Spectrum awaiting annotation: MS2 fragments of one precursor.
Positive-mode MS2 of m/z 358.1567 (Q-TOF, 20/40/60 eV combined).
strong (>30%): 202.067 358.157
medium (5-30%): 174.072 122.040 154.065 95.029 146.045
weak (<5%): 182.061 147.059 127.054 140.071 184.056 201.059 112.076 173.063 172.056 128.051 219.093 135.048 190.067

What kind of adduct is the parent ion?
[M+H]+
Molecular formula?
C19H20FN3O3
Elucidated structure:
CN1CCC(C(=O)NCc2ccc(Oc3cccc(F)c3)nc2)CC1=O
